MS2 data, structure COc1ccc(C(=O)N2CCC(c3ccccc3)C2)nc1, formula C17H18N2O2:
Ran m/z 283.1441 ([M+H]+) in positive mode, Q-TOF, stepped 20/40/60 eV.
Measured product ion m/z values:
s [30-100%] at m/z 108.045 [C6H6NO+]; 136.040 [C7H6NO2+]; 283.145 [C17H19N2O2+].
m [5-30%] at m/z 93.022 [C5H3NO+]; 165.067 [C8H9N2O2+].
w [0-5%] at m/z 78.034 [C5H4N+]; 131.086 [C10H11+].
CCS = 167.0
